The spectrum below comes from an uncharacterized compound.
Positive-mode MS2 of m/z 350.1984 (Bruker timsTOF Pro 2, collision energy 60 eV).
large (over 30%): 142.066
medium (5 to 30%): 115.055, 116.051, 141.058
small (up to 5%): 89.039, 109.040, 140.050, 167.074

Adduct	[M+H]+
Formula	C20H23N5O
Smiles	Cn1cc(C(=O)NC2CCN(Cc3cccc4cccnc34)CC2)cn1
Name	1-methyl-N-{1-[(quinolin-8-yl)methyl]piperidin-4-yl}-1H-pyrazole-4-carboxamide
